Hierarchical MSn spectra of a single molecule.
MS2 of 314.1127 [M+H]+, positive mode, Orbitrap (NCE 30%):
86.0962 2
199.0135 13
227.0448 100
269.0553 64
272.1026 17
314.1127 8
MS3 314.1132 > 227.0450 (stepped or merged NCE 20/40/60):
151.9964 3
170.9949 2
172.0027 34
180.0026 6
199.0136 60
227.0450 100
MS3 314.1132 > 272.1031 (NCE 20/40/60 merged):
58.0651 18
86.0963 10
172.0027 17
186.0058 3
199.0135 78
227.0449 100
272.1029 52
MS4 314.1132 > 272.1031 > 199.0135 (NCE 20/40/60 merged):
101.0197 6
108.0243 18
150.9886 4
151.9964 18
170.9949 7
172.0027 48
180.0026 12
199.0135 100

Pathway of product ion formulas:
C14H18F2N3OS+ -(C4H9NO)-> C10H9F2N2S+
C14H18F2N3OS+ -(C2H2O)-> C12H16F2N3S+ -(C4H11N)-> C8H5F2N2S+
- Top-ranked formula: C14H17F2N3OS
- Candidate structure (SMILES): c12nc(N(CCCN(C)C)C(C)=O)sc1cc(F)cc2F
